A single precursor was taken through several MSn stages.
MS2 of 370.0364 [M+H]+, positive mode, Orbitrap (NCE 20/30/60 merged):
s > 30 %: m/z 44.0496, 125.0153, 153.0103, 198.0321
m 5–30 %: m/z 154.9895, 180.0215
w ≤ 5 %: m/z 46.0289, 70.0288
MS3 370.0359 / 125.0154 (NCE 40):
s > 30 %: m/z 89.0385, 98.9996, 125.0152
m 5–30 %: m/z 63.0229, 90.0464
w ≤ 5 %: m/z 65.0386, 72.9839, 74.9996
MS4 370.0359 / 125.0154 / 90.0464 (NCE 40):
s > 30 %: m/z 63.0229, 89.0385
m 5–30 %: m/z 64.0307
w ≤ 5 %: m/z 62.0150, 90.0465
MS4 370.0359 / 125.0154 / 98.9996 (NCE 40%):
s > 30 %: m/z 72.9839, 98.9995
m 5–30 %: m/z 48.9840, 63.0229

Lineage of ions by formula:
C15H14Cl2N3O4+, minus C8H8ClN3O4 gives C7H6Cl+, minus Cl gives C7H6+
C15H14Cl2N3O4+, minus C8H8ClN3O4 gives C7H6Cl+, minus C2H2 gives C5H4Cl+
{"formula": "C15H13Cl2N3O4", "smiles": "NCCOc1ccc(Cl)cc1C(=O)Nc1ccc([N+](=O)[O-])cc1Cl"}
